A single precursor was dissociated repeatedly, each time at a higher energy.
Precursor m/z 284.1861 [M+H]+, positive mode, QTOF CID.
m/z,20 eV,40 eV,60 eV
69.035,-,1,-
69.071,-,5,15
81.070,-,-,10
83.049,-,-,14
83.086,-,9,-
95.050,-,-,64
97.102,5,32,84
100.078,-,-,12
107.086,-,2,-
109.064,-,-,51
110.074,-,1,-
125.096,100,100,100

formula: C15H25NO4
smiles: COC(=O)C1(NC(=O)C2C(C)(C)C2(C)C)CCOCC1
